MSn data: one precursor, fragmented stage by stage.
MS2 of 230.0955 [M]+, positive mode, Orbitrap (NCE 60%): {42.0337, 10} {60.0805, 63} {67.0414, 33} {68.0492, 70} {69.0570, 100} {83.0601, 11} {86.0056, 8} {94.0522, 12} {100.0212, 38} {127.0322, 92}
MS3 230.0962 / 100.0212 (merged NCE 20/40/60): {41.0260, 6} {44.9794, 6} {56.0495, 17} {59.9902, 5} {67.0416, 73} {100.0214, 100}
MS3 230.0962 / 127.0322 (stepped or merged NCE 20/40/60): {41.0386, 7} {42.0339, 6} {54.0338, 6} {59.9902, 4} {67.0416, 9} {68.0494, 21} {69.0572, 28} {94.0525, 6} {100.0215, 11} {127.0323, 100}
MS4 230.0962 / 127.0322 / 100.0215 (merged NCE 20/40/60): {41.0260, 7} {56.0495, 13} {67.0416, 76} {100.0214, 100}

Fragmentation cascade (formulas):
C9H16N3O2S+, minus C4H9NO2 gives C5H7N2S+, minus CHN gives C4H6NS+
Q: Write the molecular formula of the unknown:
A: C9H16N3O2S+
Q: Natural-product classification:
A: Alkaloids > Histidine alkaloids
Q: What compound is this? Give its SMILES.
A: C[N+](C)(C)C(Cc1c[nH]c(=S)[nH]1)C(=O)O
Q: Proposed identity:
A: trimethyl-[(2S)-1-oxidanyl-1-oxidanylidene-3-(2-sulfanylidene-1,3-dihydroimidazol-4-yl)propan-2-yl]azanium
